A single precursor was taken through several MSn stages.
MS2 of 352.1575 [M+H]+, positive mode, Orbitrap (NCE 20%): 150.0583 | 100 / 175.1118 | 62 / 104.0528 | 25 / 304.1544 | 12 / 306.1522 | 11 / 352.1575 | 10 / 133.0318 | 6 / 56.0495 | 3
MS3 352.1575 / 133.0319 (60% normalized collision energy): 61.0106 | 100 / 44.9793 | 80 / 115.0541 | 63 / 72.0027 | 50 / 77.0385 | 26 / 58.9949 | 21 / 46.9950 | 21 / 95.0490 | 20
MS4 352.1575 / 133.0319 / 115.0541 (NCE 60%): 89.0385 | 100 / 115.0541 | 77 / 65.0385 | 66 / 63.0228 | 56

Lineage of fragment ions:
C18H26NO4S+, minus C13H17NO2 gives C5H9O2S+
Formula	C18H25NO4S
Smiles	CSCCC(NC(=O)Cc1ccc2c(c1)CCC(C)(C)O2)C(=O)O
